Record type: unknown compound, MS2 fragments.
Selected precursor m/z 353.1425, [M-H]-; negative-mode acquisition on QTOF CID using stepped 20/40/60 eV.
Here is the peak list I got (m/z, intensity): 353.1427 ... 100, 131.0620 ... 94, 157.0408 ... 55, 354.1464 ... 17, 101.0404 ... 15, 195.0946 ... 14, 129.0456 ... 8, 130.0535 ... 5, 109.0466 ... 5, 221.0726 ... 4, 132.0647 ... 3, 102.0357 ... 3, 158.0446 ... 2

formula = C19H19FN4O2
smiles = Cc1ccc(C(=O)NCCNC(=O)Cc2n[nH]c3ccccc23)cc1F
